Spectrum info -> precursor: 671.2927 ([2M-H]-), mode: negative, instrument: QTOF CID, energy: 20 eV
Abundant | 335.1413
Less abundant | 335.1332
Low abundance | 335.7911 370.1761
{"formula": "C17H21FN2O4", "fragments": "335.1413 C17H20FN2O4-"}
